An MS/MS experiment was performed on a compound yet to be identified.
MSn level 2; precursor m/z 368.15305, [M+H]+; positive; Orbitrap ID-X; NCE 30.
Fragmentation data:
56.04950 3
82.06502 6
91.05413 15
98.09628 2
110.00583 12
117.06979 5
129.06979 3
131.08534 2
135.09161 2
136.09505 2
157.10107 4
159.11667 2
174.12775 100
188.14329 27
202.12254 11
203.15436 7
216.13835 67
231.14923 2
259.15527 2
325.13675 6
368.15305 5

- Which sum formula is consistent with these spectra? C19H21N5OS
- Can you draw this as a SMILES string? C1CN(C(=O)Cn2nnnc2-c2ccsc2)CCC1Cc1ccccc1
